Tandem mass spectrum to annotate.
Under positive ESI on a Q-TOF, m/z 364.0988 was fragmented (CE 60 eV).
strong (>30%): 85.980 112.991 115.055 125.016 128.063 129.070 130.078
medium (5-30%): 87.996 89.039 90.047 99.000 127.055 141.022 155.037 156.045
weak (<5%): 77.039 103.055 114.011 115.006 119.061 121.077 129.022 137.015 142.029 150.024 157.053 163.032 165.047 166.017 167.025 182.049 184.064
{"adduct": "[M+H]+", "formula": "C18H19Cl2N3O", "smiles": "CC(C)c1ncc(Cl)c(C(=O)N2CC(Cc3ccccc3Cl)C2)n1"}
